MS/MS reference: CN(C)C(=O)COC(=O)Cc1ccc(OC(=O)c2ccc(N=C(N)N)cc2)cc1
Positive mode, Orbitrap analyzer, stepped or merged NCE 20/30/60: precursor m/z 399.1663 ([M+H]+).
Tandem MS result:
- LARGE [over 30%]: 296.1036	162.0664	145.0397	120.0443	104.0706
- MEDIUM [5 to 30%]: 399.1666	135.0791	86.0599	58.0650	46.0650
- SMALL [up to 5%]: 118.0524	92.0493
